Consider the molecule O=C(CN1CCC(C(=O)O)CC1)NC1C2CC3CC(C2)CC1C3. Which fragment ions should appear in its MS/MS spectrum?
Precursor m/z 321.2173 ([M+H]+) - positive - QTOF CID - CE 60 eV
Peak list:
77.039; 18%
79.055; 28%
81.034; 4%
81.071; 11%
84.081; 3%
91.055; 14%
93.071; 46%
96.082; 7%
99.045; 24%
105.070; 3%
107.086; 29%
112.076; 3%
124.076; 3%
135.118; 84%
142.087; 100%
Ion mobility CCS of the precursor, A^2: 187.2
